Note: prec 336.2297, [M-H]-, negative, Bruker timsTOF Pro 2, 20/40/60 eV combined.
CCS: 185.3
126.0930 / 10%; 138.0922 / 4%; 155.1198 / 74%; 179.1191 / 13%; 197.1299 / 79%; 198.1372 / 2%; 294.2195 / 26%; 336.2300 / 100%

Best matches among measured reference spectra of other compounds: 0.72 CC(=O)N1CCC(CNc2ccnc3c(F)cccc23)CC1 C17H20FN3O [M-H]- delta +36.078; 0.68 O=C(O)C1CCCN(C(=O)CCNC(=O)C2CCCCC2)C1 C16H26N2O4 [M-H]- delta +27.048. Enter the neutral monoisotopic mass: 337.2365. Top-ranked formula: C18H31N3O3. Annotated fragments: 294.2195 C16H28N3O2-; 197.1299 C10H17N2O2-; 179.1191 C10H15N2O-; 155.1198 C8H15N2O-; 126.0930 C7H12NO-. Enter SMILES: CC(=O)NC1(C(=O)NCCC(=O)NC2CCCC2)CCC(C)CC1.
